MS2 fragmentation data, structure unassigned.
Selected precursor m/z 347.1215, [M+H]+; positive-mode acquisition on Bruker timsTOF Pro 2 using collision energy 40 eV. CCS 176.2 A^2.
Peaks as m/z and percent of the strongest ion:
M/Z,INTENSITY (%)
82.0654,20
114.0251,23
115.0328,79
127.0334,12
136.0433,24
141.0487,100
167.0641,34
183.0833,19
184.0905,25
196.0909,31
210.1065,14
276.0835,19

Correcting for [M+H]+, the parent compound comes out at 347.1215 - 1.0073 = 346.1142 Da.
The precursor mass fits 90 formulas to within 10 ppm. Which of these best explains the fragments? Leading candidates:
C13H20ClFN6S -0.1 ppm, 95%
C8H17F3N8O2S -1.5 ppm, 95%
C13H22N4O3S2 +2.6 ppm, 100%
In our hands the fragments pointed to C13H22N4O3S2: +2.6 ppm, RDBE 5.
Major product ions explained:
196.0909 C9H14N3S+, loss of C4H9NO3S
184.0905 C8H14N3S+, loss of C5H9NO3S
167.0641 C8H11N2S+, loss of C5H12N2O3S
141.0487 C6H9N2S+, loss of C7H14N2O3S
136.0433 C4H10NO2S+, loss of C9H13N3OS
115.0328 C4H7N2S+, loss of C9H16N2O3S
114.0251 C4H6N2S+, loss of C9H17N2O3S
Assigned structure Cc1csc(N2CCN(CCS(=O)(=O)CCC(N)=O)CC2)n1; molecular formula C13H22N4O3S2.
